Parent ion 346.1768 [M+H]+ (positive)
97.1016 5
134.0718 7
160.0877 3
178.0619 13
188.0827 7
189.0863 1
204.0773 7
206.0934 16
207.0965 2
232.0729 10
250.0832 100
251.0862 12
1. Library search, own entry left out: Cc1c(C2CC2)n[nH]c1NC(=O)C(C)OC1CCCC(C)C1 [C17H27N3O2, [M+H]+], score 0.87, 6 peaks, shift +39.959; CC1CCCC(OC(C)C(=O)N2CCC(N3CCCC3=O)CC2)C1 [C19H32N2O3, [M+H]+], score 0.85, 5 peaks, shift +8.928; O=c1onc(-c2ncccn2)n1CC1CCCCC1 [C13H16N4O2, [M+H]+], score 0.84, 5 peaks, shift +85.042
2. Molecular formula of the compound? C18H23N3O4
3. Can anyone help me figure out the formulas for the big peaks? 250.0832 C11H12N3O4+; 232.0729 C11H10N3O3+; 206.0934 C10H12N3O2+; 204.0773 C10H10N3O2+; 188.0827 C10H10N3O+; 178.0619 C8H8N3O2+; 134.0718 C7H8N3+; 97.1016 C7H13+
4. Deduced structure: CC1CCCC(OC(C)C(=O)Nc2cccc(-c3noc(=O)[nH]3)c2)C1
5. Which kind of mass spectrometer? Bruker timsTOF Pro 2
6. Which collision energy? 20 eV
7. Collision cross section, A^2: 203.0
